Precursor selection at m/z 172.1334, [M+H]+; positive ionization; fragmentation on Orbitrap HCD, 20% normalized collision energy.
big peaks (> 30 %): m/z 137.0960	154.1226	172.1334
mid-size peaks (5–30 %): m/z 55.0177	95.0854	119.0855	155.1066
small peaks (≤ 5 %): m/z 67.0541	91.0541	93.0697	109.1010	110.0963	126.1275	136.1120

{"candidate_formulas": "C9H17NO2 (+1.1 ppm)", "formula": "C9H17NO2", "fragments": "154.1226 C9H16NO+; 137.0960 C9H13O+; 119.0855 C9H11+; 95.0854 C7H11+; 55.0177 C3H3O+", "class": "Carboxylic acids and derivatives / Amino acids, peptides, and analogues", "groups": "carboxylic acid, primary amine", "smiles": "NCC1(CC(=O)O)CCCCC1", "name": "gabapentin"}
